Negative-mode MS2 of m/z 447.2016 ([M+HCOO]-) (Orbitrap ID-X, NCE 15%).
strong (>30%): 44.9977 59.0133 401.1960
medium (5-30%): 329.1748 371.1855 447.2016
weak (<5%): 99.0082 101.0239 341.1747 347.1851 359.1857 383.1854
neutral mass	402.2042
candidate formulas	C11H31ClN10O2S (-1.7 ppm), C23H30O6 (-2.1 ppm), C13H32Cl2N8O2 (+2.2 ppm), C19H26F4N4O (-2.2 ppm), C19H26N6O4 (+4.6 ppm); 48 CHNOPSFCl formulas within 5 ppm
formula	C23H30O6
precursor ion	C24H31O8-
fragments	401.1960 C23H29O6-, 371.1855 C22H27O5-, 329.1748 C20H25O4-, 59.0133 C2H3O2-, 44.9977 CHO2-
diagnostic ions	59.0133 = acetate or sugar cross-ring ion
class	Steroids and steroid derivatives / Pregnane steroids
smiles	CC(=O)OCC(=O)C1(O)CCC2C3CCC4=CC(=O)C=CC4(C)C3C(O)CC21C
name	prednisolone acetate
reported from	Rehmannia glutinosa
